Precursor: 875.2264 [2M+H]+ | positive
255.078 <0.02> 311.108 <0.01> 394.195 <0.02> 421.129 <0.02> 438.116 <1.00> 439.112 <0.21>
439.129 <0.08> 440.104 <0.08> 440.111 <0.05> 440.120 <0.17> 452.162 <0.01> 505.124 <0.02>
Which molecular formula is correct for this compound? C20H19N7OS2. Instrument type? Bruker timsTOF Pro 2. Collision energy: 40 eV. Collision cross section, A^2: 281.6.
